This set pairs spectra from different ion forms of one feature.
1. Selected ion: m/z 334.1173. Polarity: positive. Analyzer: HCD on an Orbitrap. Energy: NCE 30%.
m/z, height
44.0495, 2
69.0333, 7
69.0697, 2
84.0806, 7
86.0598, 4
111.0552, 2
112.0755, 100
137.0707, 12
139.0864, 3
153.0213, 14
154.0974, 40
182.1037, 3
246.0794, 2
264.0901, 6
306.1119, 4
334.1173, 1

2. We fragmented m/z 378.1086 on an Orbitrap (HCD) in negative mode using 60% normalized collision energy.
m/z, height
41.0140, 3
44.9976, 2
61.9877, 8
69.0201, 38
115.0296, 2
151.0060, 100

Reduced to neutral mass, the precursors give 333.1100 from 334.1173 as [M+H]+, 333.1104 from 378.1086 as [M+HCOO]-.
Q: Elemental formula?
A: C14H16ClN7O
Q: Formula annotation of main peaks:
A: from the [M+HCOO]- precursor, 69.0201 CHN4-
Q: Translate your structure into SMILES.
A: O=C(CCCn1cnnn1)NCCn1cnc2cc(Cl)ccc21
